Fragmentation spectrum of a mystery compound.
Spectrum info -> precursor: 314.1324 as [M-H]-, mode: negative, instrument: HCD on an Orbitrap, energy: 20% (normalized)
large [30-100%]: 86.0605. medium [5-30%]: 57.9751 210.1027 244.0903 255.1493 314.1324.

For [M-H]- the neutral molecule weighs 314.1324 + 1.0073 = 315.1397.
Within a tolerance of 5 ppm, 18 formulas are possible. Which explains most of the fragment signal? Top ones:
C9H25N5O3S2 -0.7 ppm, 100%
C17H21N3OS -2.7 ppm, 100%
C10H26N3O4PS +4.8 ppm, 100%
Equally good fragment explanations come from C17H21N3OS and C9H25N5O3S2. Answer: C17H21N3OS, with -2.7 ppm error and RDBE 9.
Annotated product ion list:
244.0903 C13H14N3S-, loss of C4H6O
86.0605 C4H8NO-, loss of C13H12N2S
57.9751 CNS-, loss of C16H20N2O
Proposed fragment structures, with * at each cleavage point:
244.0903 *NC(=S)Nc1ccc(C2(C#N)CCCC2)cc1
86.0605 *NC(=O)CCC
All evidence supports C17H21N3OS with the connectivity CCCC(=O)NC(=S)Nc1ccc(C2(C#N)CCCC2)cc1.
